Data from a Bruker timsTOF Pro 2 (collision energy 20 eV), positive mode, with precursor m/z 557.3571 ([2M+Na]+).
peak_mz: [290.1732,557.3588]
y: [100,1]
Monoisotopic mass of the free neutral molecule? 267.1834. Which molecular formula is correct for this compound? C15H25NO3. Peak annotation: 290.1732 C15H25NNaO3+.
